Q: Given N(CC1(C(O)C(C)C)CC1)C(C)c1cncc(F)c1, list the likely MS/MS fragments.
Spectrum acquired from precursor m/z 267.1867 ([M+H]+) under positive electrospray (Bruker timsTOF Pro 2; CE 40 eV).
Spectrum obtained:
intense (30-100%) | 124.0564
moderate (5-30%) | 96.0256	97.0456	98.0415
faint (0-5%) | 77.0396	81.0713	109.1023	141.0832
Collision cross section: 164.3
